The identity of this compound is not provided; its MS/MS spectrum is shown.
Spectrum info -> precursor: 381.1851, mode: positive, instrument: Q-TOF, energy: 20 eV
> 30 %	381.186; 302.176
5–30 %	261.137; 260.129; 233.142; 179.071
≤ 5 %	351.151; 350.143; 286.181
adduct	[M+H]+
neutral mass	380.1770
precursor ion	C19H29N2O4S+
fragments	351.151 C18H25NO4S+; 302.176 C18H24NO3+; 260.129 C15H18NO3+; 233.142 C14H19NO2+; 179.071 C10H11O3+
formula	C19H28N2O4S
rdbe	7
groups	amide, methoxy, benzene ring, pyrrolidine
smiles	COc1cc(C(=O)N2CCCC23CCCS(=O)(=NC)C3)cc(OC)c1C
